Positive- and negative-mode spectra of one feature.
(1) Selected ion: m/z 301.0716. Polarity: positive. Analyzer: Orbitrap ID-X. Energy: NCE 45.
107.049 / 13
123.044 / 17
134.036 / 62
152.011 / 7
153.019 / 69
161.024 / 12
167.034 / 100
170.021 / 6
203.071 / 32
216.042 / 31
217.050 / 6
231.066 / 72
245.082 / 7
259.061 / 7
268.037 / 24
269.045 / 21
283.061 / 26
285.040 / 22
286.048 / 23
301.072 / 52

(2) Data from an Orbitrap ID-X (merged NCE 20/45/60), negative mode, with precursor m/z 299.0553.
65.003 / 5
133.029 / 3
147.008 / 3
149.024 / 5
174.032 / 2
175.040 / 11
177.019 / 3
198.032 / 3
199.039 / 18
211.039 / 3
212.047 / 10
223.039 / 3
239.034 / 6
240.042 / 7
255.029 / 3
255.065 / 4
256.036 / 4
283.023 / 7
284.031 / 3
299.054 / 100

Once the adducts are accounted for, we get 300.0643 from 301.0716 as [M+H]+, 300.0626 from 299.0553 as [M-H]-.
Formula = C16H12O6
Fragments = from the [M-H]- precursor, 283.023 C15H7O6-; 240.042 C14H8O4-; 239.034 C14H7O4-; 175.040 C10H7O3-; 149.024 C8H5O3-
Smiles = COc1cc(O)cc2occ(-c3ccc(O)cc3O)c(=O)c12
Name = Barpisoflavone A
Main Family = Fabaceae
